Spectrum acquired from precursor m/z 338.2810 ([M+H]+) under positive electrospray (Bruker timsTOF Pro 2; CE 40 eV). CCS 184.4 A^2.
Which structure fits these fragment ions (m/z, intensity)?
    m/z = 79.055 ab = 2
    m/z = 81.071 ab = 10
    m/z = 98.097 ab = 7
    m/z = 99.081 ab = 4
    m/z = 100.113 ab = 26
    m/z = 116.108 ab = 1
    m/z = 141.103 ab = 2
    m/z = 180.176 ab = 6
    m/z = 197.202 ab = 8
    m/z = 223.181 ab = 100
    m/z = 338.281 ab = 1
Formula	C19H35N3O2
Fragments	223.181 C13H23N2O+, 100.113 C6H14N+, 81.071 C6H9+
Smiles	CC1CCN(C2CCC(NC(=O)NCC3(CCO)CC3)CC2)CC1
